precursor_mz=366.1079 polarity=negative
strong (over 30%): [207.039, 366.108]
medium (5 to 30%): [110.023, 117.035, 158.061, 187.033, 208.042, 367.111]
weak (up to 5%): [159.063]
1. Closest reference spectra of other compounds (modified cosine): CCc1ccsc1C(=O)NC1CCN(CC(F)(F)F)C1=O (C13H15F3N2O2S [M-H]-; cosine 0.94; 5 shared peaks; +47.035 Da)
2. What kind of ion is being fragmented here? [M-H]-
3. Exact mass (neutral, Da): 367.1144
4. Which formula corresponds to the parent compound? C17H16F3N3O3
5. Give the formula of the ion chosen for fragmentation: C17H15F3N3O3-
6. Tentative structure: Cc1nc(-c2ccccc2)oc1C(=O)NC1CCN(CC(F)(F)F)C1=O
7. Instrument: Bruker timsTOF Pro 2
8. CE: 20 eV
9. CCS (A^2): 188.5
